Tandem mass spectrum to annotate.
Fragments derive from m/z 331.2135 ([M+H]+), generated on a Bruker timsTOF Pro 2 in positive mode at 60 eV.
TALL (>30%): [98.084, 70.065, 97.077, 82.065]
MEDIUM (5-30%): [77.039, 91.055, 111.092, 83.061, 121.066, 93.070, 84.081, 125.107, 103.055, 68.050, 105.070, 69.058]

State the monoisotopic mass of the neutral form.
330.2056
Which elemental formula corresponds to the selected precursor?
C18H27N4O2+
List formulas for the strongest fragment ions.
111.092 C6H11N2+; 98.084 C5H10N2+; 97.077 C5H9N2+; 91.055 C7H7+; 83.061 C4H7N2+; 82.065 C5H8N+; 77.039 C6H5+; 70.065 C4H8N+
Which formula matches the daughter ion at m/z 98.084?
C5H10N2+
What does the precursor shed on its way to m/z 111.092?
C12H16N2O2
Identify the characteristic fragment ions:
77.039 = phenyl
Proposed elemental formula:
C18H26N4O2
Degrees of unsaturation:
8
Can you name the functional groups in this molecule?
tertiary amine; benzene ring; piperazine
Which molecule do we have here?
1-(2-phenoxyethyl)-4-{[5-(propan-2-yl)-1,3,4-oxadiazol-2-yl]methyl}piperazine
Putative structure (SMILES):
CC(C)c1nnc(CN2CCN(CCOc3ccccc3)CC2)o1
